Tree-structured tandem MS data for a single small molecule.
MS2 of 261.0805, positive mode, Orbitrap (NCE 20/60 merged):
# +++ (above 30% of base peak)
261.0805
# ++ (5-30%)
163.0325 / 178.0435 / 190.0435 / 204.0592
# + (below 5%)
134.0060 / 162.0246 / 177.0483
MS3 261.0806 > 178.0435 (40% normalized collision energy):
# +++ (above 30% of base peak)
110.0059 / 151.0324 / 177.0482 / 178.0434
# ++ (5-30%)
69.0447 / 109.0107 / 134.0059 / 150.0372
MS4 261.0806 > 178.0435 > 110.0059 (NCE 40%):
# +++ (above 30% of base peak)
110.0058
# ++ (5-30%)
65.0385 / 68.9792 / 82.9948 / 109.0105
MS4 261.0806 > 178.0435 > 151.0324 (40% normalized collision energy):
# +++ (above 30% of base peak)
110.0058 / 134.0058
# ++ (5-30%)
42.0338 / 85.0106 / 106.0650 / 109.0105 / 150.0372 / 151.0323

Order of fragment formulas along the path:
C12H13N4OS+ -(C4H5NO)-> C8H8N3S+ -(CHN)-> C7H7N2S+
Q: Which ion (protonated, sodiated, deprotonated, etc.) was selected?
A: [M+H]+
Q: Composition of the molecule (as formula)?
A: C12H12N4OS
Q: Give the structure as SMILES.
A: O=C1CN(c2cc(-c3cccs3)ncn2)CCN1
